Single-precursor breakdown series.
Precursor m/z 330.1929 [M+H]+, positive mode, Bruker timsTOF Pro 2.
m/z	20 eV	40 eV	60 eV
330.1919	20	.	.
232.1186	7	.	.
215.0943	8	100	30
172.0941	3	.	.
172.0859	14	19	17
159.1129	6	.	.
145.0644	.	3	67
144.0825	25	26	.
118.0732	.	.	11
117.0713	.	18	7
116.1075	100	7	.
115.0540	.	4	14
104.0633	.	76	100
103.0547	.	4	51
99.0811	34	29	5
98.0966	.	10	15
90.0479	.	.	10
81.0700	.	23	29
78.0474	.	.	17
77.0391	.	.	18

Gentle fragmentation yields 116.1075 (C6H14NO+) as the main ion, while stronger fragmentation makes 104.0633 (C8H8+) the main ion.
{"formula": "C17H23N5O2", "smiles": "CC(NC(=O)NCC1(C)CCCO1)c1ccc(-n2ccnn2)cc1"}
